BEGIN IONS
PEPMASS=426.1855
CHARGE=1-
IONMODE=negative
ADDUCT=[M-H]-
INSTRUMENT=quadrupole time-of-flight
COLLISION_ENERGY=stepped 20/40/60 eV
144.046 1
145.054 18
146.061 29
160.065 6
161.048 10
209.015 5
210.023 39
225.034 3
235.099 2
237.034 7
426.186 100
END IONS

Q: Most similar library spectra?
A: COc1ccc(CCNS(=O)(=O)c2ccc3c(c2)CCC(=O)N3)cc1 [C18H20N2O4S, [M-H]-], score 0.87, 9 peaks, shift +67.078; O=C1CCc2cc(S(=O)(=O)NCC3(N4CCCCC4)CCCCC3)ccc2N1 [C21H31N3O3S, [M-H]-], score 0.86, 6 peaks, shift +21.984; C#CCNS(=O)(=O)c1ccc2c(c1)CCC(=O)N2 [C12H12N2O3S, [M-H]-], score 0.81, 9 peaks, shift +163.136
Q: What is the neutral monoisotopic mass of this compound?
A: 427.1930
Q: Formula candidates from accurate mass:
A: C23H29N3O3S (-0.4 ppm), C17H30N7O2PS (+2.0 ppm), C10H25F4N9O5 (+3.0 ppm), C19H25N9OS (+5.8 ppm), C18H26F5N3O3 (+7.8 ppm); 124 CHNOPSFCl formulas within 10 ppm
Q: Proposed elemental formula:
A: C23H29N3O3S
Q: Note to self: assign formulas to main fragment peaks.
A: 210.023 C9H8NO3S-; 146.061 C9H8NO-; 145.054 C9H7NO-
Q: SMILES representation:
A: C1CN(C(CNS(=O)(=O)c2ccc3c(c2)CCC(=O)N3)c2ccccc2)CCC1C
